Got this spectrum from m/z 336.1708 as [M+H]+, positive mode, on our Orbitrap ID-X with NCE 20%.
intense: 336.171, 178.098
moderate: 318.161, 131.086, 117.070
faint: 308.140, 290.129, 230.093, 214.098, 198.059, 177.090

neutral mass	335.1634
precursor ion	C20H22N3O2+
fragments	318.161 C20H20N3O+, 308.140 C18H18N3O2+, 290.129 C18H16N3O+, 214.098 C12H12N3O+, 178.098 C9H12N3O+, 131.086 C10H11+, 117.070 C9H9+
neutral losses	H2O (water) to 318.161, C2H4 (ethylene) to 308.140
formula	C20H21N3O2
rdbe	12
groups	amide, urea, benzene ring
smiles	O=C1NCCN1c1cccc(NC(=O)C2(c3ccccc3)CCC2)c1
